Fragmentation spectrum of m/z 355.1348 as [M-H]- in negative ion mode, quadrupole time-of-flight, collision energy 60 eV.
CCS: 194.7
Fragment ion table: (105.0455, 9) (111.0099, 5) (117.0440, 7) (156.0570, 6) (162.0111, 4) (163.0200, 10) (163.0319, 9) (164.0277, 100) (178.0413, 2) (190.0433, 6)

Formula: C17H20N6OS
Smiles: c1nc(N2CCN(C(=O)CCc3c[nH]cn3)CC2)c2cc(C)sc2n1
